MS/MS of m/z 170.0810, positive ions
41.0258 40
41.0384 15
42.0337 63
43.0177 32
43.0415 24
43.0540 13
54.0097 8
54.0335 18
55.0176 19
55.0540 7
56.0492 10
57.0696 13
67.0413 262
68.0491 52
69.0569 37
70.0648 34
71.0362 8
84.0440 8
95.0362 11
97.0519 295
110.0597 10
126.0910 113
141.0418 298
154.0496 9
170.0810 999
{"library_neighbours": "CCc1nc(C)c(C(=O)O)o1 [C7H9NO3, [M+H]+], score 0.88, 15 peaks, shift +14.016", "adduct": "[M+H]+", "formula": "C8H11NO3", "smiles": "CCCc1nc(C)c(C(=O)O)o1", "instrument": "Orbitrap ID-X", "collision_energy": "merged NCE 20/45/60"}
